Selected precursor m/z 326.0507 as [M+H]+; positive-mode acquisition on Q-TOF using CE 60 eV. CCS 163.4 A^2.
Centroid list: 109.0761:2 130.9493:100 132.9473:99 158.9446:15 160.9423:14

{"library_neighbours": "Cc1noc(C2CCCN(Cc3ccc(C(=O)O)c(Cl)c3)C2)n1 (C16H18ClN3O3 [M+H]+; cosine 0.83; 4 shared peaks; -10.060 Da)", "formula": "C13H16BrN3O2", "fragments": "158.9446 C5H4BrO+, 130.9493 C4H4Br+", "smiles": "Cc1cc(C)n(CC(=O)N(C)Cc2ccc(Br)o2)n1", "name": "N-[(5-bromofuran-2-yl)methyl]-2-(3,5-dimethyl-1H-pyrazol-1-yl)-N-methylacetamide"}
